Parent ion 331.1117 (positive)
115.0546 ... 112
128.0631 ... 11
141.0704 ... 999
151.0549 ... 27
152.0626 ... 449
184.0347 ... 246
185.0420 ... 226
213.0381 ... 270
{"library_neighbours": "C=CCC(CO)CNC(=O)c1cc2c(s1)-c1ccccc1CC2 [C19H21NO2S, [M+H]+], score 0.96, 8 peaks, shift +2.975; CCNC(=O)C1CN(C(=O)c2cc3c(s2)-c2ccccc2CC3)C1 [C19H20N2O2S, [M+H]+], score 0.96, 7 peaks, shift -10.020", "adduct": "[M+H]+", "neutral_mass": "330.1038", "candidate_formulas": "C17H18N2O3S (+1.8 ppm), C16H21Cl2FN2 (-6.5 ppm), C19H16F2O3 (-7.1 ppm), C17H21ClF2S (+7.2 ppm); 74 CHNOPSFCl formulas within 10 ppm", "formula": "C17H18N2O3S", "smiles": "CNC(=O)C(O)CNC(=O)c1cc2c(s1)-c1ccccc1CC2", "instrument": "Bruker timsTOF Pro 2", "collision_energy": "60 eV", "ccs": "179.2"}
